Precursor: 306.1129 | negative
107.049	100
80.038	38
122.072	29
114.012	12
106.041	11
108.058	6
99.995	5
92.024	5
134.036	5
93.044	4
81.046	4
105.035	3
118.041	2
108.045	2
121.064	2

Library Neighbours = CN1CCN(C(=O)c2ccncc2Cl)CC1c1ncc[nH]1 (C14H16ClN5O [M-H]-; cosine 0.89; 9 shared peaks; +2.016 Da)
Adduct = [M-H]-
Candidate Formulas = C14H18ClN5O (+0.6 ppm), C11H18F5NO3 (-1.7 ppm), C14H23ClFNOS (+9.4 ppm); 40 CHNOPSFCl formulas within 10 ppm
Formula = C14H18ClN5O
Smiles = CN1CCN(C(=O)c2cc(Cl)cn2C)CC1c1ncc[nH]1
Instrument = Bruker timsTOF Pro 2
Collision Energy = 60 eV
Ccs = 167.9
